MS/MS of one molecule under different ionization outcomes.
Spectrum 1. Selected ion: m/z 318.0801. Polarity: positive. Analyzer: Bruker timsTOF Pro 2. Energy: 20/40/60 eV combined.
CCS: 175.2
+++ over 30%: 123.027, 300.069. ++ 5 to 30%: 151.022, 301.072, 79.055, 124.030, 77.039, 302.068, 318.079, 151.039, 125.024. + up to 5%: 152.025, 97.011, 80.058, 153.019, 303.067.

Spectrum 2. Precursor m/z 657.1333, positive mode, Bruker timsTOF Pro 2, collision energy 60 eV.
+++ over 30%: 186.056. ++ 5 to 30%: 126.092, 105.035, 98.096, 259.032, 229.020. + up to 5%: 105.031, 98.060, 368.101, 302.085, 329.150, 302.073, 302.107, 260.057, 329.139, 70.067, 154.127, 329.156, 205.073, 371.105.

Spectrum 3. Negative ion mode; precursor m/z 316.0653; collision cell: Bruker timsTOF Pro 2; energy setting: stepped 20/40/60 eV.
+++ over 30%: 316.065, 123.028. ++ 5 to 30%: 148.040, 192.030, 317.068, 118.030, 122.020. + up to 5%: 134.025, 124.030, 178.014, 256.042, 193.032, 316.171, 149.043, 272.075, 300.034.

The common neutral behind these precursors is 317.0728 from 318.0801 as [M+H]+; 317.0720 from 657.1333 as [2M+Na]+; 317.0726 from 316.0653 as [M-H]-.
Q: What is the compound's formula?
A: C16H15NO4S
Q: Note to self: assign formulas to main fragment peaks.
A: from the [2M+Na]+ precursor, 105.035 C7H5O+
Q: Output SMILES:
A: COc1cc(NC(=O)c2sccc2C2CC2)ccc1C(=O)O
